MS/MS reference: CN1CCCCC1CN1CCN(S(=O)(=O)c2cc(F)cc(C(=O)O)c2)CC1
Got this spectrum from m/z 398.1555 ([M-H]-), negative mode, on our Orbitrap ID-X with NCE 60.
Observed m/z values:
63.9619:99 64.9698:100 260.1440:21
